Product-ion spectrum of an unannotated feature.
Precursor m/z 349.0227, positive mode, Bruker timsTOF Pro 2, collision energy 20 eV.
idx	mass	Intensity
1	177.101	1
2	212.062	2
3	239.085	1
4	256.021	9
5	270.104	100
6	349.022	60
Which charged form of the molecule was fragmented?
[M+H]+
Which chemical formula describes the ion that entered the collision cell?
C12H18BrN2O3S+
So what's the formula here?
C12H17BrN2O3S
RDBE:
5
Contained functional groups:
aniline nitrogen, sulfonamide, benzene ring, morpholine, aryl bromide
SMILES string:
CCS(=O)(=O)Nc1cc(N2CCOCC2)ccc1Br
